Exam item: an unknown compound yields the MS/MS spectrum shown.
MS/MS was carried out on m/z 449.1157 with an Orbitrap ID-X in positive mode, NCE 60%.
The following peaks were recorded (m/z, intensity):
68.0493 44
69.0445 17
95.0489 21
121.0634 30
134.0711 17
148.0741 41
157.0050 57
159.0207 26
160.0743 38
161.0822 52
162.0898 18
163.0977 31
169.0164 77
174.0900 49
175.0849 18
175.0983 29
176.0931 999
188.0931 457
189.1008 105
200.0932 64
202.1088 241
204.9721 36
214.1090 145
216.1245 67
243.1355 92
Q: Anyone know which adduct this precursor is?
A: [M+H]+
Q: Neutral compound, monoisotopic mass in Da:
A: 448.1084
Q: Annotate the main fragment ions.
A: 202.1088 C10H12N5+; 188.0931 C9H10N5+; 176.0931 C8H10N5+
Q: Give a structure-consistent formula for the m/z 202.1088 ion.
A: C10H12N5+
Q: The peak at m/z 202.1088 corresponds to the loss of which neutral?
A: C9H10ClNO3S
Q: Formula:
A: C19H21ClN6O3S
Q: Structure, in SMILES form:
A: COc1ccc(S(=O)(=O)N2CCN(c3cc(-n4cccn4)nc(C)n3)CC2)cc1Cl
